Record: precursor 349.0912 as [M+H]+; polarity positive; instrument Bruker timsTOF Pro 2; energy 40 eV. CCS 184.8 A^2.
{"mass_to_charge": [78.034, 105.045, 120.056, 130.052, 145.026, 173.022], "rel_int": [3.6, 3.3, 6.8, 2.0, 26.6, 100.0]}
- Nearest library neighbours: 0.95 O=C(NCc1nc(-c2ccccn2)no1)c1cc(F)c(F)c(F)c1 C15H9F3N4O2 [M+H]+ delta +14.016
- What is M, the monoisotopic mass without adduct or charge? 348.0834
- MolecularFormula: C16H11F3N4O2
- Can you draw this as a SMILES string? O=C(NCc1nc(-c2ccccn2)no1)c1ccc(C(F)(F)F)cc1
- Which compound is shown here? N-{[3-(pyridin-2-yl)-1,2,4-oxadiazol-5-yl]methyl}-4-(trifluoromethyl)benzamide
